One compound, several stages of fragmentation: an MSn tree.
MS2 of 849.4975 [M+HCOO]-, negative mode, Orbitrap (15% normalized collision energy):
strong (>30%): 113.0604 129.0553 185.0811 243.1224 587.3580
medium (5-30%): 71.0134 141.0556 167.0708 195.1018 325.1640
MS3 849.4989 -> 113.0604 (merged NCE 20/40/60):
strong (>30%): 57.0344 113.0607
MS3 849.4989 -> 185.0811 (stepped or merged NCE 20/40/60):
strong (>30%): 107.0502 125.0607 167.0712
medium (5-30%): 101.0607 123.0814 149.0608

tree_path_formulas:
C46H73O14- -(C40H64O12)-> C6H9O2-
C46H73O14- -(C37H60O10)-> C9H13O4-
From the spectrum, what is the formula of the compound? C45H72O12
Which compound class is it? Macrolides and analogues
Best-matching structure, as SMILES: CCC1C=CC=CCC(C)C(O)C(C)(O)C(=O)C(C)C(O)C(C)C(=O)C(C)C(O)C(C)C=CC(=O)OC2C(C)C(CC1)OC1(OC(CC(C)O)C(C)CC1=O)C2C
Give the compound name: Oligomycin B
